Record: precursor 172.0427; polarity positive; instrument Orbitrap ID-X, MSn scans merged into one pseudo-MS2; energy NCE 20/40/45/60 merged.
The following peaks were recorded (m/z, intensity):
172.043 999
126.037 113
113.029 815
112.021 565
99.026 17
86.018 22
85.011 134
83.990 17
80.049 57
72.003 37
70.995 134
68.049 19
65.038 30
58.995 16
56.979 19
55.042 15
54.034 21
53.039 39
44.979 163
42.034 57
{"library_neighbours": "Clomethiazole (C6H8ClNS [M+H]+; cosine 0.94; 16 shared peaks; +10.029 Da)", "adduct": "[M+H]+", "formula": "C7H9NO2S", "rdbe": "4", "smiles": "Cc1ncsc1CCC(=O)O"}
